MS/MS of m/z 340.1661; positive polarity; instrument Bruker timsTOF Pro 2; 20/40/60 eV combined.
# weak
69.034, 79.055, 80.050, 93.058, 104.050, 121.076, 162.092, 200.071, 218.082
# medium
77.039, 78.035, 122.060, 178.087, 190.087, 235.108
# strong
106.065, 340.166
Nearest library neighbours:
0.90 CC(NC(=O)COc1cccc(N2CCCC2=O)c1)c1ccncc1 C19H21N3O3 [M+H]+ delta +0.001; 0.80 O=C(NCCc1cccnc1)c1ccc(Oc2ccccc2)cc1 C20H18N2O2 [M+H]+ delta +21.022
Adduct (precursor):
[M+H]+
What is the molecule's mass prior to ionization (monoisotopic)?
339.1583
Which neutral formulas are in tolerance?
C10H23FN7O3P (+1.2 ppm), C13H27Cl2N5O (-1.3 ppm), C19H21N3O3 (+1.6 ppm), C9H22ClF4N7 (+7.9 ppm); 44 CHNOPSFCl formulas within 10 ppm
Which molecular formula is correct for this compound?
C19H21N3O3
Which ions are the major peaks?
235.108 C12H15N2O3+, 178.087 C10H12NO2+, 106.065 C7H8N+
Any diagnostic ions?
77.039 = phenyl
Best-matching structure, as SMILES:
c1ccc(C(C)NC(=O)COc2cccc(N3CCCC3=O)c2)cn1
